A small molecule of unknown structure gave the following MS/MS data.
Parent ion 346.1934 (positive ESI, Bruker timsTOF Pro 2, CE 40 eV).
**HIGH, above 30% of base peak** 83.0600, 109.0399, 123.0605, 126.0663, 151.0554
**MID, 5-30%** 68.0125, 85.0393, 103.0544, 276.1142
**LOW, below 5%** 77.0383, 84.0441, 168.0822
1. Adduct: [M+H]+
2. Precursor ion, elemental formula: C19H25FN3O2+
3. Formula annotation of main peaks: 276.1142 C14H15FN3O2+; 168.0822 C9H11FNO+; 151.0554 C9H8FO+; 126.0663 C5H8N3O+; 123.0605 C8H8F+; 109.0399 C5H5N2O+; 103.0544 C8H7+; 83.0600 C4H7N2+
4. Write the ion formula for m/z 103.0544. C8H7+
5. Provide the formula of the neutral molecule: C19H24FN3O2
6. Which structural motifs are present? amide; benzene ring; pyrazole; aryl fluoride
7. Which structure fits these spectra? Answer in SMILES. CCC(CC)n1ncc(C(=O)NC2c3cccc(F)c3OC2C)c1C
